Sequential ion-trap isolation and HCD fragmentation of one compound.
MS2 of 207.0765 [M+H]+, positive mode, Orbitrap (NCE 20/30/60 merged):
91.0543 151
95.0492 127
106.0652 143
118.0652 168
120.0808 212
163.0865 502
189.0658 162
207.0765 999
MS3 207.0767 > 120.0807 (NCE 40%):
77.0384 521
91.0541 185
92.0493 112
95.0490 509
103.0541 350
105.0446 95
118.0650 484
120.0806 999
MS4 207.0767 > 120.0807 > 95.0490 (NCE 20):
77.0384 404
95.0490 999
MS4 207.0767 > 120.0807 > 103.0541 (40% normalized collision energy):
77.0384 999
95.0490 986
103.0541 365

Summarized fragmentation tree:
C10H11N2O3+ -(C2HNO3)-> C8H10N+ -(H3N)-> C8H7+
FORMULA: C10H10N2O3
SMILES: C1CN(c2ccc(C(=O)O)cc2)C(=O)N1
NAME: 4-(2-oxoimidazolidin-1-yl)benzoic acid
